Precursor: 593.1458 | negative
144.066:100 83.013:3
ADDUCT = [2M-H]-
FORMULA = C14H16ClNO4
SMILES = C1OCCN(C(=O)Cc2ccc(Cl)cc2)C1CC(=O)O
INSTRUMENT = Bruker timsTOF Pro 2
COLLISION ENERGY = 60 eV
CCS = 236.0
